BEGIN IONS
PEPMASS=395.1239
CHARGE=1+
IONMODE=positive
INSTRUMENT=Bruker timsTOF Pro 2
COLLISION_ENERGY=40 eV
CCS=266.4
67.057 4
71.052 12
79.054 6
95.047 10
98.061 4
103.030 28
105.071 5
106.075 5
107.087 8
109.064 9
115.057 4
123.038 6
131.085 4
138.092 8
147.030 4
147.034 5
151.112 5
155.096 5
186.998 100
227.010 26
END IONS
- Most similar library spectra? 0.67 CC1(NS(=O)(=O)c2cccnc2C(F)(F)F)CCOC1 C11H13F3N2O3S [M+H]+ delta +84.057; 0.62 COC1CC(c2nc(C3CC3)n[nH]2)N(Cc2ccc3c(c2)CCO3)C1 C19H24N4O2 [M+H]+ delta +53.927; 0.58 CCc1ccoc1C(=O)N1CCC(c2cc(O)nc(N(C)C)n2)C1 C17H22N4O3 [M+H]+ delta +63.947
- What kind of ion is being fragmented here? [M+H]+
- Which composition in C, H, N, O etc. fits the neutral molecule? C16H21F3N2O4S
- SMILES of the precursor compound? O=S(=O)(NC(C1CCCO1)C1(CO)CCC1)c1cccnc1C(F)(F)F
